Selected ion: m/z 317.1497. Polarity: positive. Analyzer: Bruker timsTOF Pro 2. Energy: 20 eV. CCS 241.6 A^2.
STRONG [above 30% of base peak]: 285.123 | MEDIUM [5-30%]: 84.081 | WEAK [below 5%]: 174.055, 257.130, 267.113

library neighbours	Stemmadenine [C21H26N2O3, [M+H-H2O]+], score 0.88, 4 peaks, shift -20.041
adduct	[M+H]+
candidate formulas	C17H20N2O4 (+0.4 ppm), C12H20F4N2O3 (+4.5 ppm), C15H25O5P (-4.9 ppm); 47 CHNOPSFCl formulas within 10 ppm
formula	C17H20N2O4
precursor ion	C17H21N2O4+
fragments	285.123 C16H17N2O3+; 257.130 C15H17N2O2+; 84.081 C5H10N+
name	3-(methoxymethyl)-N-(2-oxoazepan-3-yl)-1-benzofuran-2-carboxamide
smiles	COCc1c(C(=O)NC2CCCCNC2=O)oc2ccccc12
